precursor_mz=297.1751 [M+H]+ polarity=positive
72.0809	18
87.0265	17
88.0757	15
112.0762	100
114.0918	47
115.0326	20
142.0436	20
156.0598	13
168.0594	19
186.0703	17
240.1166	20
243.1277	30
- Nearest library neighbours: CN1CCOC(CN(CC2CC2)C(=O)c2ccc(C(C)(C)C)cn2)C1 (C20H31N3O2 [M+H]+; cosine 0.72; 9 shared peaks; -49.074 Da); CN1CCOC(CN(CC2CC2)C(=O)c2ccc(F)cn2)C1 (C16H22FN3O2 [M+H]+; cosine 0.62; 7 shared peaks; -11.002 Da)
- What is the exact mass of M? 296.1671
- Neutral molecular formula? C14H24N4OS
- Elemental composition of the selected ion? C14H25N4OS+
- Which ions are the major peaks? 243.1277 C10H19N4OS+; 114.0918 C6H12NO+; 112.0762 C6H10NO+
- Give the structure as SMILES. CCc1nsc(N(CC2CC2)CC2CN(C)CCO2)n1
- Identified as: N-(cyclopropylmethyl)-3-ethyl-N-[(4-methylmorpholin-2-yl)methyl]-1,2,4-thiadiazol-5-amine
- Which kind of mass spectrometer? Bruker timsTOF Pro 2
- Collision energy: 40 eV
- CCS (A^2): 166.3
